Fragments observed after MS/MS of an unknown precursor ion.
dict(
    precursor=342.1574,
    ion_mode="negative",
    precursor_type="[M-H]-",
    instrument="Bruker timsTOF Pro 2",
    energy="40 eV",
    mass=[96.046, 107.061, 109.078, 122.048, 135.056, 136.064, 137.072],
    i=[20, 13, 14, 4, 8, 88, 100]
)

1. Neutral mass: 343.1644
2. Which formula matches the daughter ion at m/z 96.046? C5H6NO-
3. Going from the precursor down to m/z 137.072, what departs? C10H11N3O2
4. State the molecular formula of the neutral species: C17H21N5O3
5. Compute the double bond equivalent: 10
6. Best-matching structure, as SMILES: CNC(=O)c1ccc(C(=O)N2CCOCC2c2c(C)n[nH]c2C)cn1
